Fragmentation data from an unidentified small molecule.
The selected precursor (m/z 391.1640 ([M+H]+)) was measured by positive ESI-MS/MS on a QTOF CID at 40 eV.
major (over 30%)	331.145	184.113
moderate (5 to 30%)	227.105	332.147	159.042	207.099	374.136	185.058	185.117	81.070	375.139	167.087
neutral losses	H3N (ammonia) to 374.136
formula	C21H21F3N2O2
smiles	c1ccc(C(F)(F)F)cc1C1(C(=O)Nc2cccc(C(N)=O)c2)CCCCC1
